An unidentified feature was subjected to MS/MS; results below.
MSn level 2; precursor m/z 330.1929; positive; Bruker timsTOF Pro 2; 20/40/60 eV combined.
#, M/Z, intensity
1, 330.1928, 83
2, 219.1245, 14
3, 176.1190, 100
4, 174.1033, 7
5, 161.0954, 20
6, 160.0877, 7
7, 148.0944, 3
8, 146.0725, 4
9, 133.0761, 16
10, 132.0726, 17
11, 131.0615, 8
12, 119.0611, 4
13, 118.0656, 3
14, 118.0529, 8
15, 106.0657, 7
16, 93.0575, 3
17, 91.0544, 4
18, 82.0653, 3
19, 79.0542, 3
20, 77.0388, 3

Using [M+H]+, the arithmetic 330.1929 - 1.0073 gives 329.1856 Da for M.
formula_candidates=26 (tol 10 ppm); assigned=C17H23N5O2; error=+1.4 ppm; rdbe=9
What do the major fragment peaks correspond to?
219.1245 C11H15N4O+, loss of C6H9NO
176.1190 C10H14N3+, loss of C7H10N2O2
133.0761 C8H9N2+, loss of C9H15N3O2
131.0615 C8H7N2+, loss of C9H17N3O2
118.0529 C7H6N2+, loss of C10H18N3O2
Interpreted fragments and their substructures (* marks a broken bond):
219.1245 *C(=O)N1CCCC1c1ccc(N(C)C)nn1
176.1190 *CCCC(*)c1ccc(N(C)C)nn1
The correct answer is 6-[1-(2-ethyl-4-methyl-1,3-oxazole-5-carbonyl)pyrrolidin-2-yl]-N,N-dimethylpyridazin-3-amine, C17H23N5O2, SMILES c1cc(C2CCCN2C(=O)c2oc(CC)nc2C)nnc1N(C)C.
Chiral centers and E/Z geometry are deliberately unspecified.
